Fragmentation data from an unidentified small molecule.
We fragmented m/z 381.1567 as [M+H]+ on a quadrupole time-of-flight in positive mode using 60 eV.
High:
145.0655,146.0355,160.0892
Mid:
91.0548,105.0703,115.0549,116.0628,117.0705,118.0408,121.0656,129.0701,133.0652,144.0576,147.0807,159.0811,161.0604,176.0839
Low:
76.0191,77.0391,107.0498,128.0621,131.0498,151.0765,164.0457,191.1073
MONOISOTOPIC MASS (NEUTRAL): 380.1485
What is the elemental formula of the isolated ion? C20H21N4O4+
Interpreted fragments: 161.0604 C10H9O2+, 159.0811 C11H11O+, 146.0355 C7H4N3O+, 145.0655 C10H9O+, 129.0701 C10H9+, 117.0705 C9H9+, 115.0549 C9H7+, 91.0548 C7H7+
Assignment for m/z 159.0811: C11H11O+
How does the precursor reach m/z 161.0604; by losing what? C10H12N4O2
Characteristic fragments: 91.0548 = benzyl/tropylium
What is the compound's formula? C20H20N4O4
What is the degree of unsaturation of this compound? 13
Moieties: amide; methoxy; benzene ring; pyridine; pyrrolidine; pyrimidine
Putative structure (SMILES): COc1ccc(C2CCCN2C(=O)c2cc3c(=O)[nH]cnc3cn2)cc1OC
